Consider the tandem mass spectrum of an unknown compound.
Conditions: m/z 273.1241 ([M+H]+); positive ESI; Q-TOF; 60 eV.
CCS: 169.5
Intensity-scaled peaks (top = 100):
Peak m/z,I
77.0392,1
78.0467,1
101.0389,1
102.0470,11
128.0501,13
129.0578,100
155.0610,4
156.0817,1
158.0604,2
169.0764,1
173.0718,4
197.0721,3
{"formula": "C15H16N2O3", "smiles": "OC(=O)C(NC(=O)c1ccc2ncccc2c1)C(C)C"}
